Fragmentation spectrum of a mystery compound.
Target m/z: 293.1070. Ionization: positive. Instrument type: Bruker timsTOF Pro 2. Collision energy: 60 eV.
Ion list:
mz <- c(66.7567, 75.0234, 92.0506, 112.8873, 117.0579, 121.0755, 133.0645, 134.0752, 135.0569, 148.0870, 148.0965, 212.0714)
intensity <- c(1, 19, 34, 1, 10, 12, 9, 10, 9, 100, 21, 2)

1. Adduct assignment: [M+H]+
2. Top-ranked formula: C13H16N4O2S
3. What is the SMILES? C1CC1(C#N)CS(=O)(=O)N1CCN(C)c2ccncc21
4. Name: 1-[({1-methyl-1H,2H,3H,4H-pyrido[3,4-b]pyrazin-4-yl}sulfonyl)methyl]cyclopropane-1-carbonitrile
